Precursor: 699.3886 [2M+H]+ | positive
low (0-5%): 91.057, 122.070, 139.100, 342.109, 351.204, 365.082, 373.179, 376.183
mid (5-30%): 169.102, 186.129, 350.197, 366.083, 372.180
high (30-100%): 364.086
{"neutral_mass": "349.1903", "formula": "C20H23N5O", "fragments": "350.197 C20H24N5O+, 186.129 C13H16N+, 169.102 C13H13+", "smiles": "O=C(NCc1nc(C2CC2)n[nH]1)N1C2C=C(c3ccccc3)CC1CC2", "name": "N-[(3-cyclopropyl-1H-1,2,4-triazol-5-yl)methyl]-3-phenyl-8-azabicyclo[3.2.1]oct-2-ene-8-carboxamide", "instrument": "Bruker timsTOF Pro 2", "collision_energy": "stepped 20/40/60 eV", "ccs": "253.2"}
